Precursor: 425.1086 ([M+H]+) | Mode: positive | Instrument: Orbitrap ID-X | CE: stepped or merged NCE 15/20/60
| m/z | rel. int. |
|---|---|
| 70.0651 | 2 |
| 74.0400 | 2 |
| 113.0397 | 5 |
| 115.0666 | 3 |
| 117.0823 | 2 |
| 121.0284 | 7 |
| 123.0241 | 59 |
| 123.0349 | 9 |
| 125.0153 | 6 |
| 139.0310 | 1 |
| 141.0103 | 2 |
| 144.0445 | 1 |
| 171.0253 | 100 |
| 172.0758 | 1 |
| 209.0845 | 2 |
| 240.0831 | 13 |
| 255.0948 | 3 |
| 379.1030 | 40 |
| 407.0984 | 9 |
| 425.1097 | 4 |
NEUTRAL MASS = 424.1001
FRAGMENTS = 407.0984 C20H18ClF2N2O3+; 379.1030 C19H18ClF2N2O2+; 240.0831 C12H12F2NO2+; 171.0253 C8H5F2O2+; 123.0241 C7H4FO+
NEUTRAL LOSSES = H2O (water) to 407.0984
DIAGNOSTIC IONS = 125.0153 = chlorobenzyl
FORMULA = C20H19ClF2N2O4
GROUPS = amide, alcohol, benzene ring, piperazine, aryl chloride
SMILES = O=C(c1ccccc1OC(F)F)N1CCN(C(=O)C(O)c2ccccc2Cl)CC1
